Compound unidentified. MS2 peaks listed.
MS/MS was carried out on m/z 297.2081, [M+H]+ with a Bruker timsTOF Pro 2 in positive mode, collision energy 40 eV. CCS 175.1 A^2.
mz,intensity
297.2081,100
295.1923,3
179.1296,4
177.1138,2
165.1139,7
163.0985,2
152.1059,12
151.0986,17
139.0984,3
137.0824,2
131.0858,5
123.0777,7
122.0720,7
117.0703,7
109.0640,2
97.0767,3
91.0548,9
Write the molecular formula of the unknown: C18H24N4. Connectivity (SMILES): n1c(N2CCCC(c3ccccc3)CC2)ccnc1N(C)C.
